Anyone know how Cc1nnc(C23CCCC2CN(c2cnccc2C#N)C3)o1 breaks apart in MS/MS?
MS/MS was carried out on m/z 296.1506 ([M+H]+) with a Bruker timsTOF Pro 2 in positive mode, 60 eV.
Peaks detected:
132.056 (100, C7H6N3+), 157.077 (79, C10H9N2+), 104.037 (66, C6H4N2+), 105.045 (65, C6H5N2+), 81.070 (45, C6H9+), 185.108 (39, C12H13N2+), 78.035 (38, C5H4N+), 79.054 (38, C6H7+), 146.072 (29, C8H8N3+), 119.061 (28, C7H7N2+), 195.092 (26, C13H11N2+), 77.039 (26), 91.055 (23, C7H7+), 79.042 (23, C5H5N+), 103.030 (23, C6H3N2+)
CCS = 174.2
